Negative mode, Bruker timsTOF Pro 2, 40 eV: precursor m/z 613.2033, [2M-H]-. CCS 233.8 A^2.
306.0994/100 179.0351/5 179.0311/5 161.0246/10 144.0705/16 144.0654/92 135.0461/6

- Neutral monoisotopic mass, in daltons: 307.1056
- Composition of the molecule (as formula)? C15H17NO6
- Proposed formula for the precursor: C30H33N2O12-
- Peak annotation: 306.0994 C15H16NO6-; 161.0246 C9H5O3-; 144.0654 C6H10NO3-; 135.0461 C8H7O2-
- What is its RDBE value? 8
- Key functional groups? carboxylic acid, amide, benzene ring, morpholine
- Deduced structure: C1(CC(=O)O)CN(C(=O)Cc2ccc3c(c2)OCO3)CCO1
- Common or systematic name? 2-{4-[2-(1,3-dioxaindan-5-yl)acetyl]morpholin-2-yl}acetic acid
